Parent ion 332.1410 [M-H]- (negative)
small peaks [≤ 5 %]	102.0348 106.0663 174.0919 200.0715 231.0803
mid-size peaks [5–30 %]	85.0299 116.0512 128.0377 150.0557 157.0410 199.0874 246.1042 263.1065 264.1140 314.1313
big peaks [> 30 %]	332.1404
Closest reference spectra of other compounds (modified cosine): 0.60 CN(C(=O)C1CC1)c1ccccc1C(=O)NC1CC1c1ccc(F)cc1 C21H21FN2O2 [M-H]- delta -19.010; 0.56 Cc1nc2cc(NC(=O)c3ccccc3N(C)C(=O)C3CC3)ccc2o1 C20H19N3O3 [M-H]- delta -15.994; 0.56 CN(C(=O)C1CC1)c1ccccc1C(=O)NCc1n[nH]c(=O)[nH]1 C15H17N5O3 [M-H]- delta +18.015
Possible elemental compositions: C20H19N3O2 (+1.6 ppm), C10H17F2N9O2 (+2.8 ppm), C18H24NO3P (-3.3 ppm), C11H22F3N3O5 (-8.6 ppm), C15H17F2N7 (-9.2 ppm); 47 CHNOPSFCl formulas within 10 ppm
MolecularFormula: C20H19N3O2
Annotate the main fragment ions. 264.1140 C16H14N3O-; 246.1042 C16H12N3-; 157.0410 C9H5N2O-
Predicted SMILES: CN(C(=O)C1CC1)c1ccccc1C(=O)NCc1ccc(C#N)cc1
Instrument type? Bruker timsTOF Pro 2
Collision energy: 20 eV
Collision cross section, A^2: 182.4
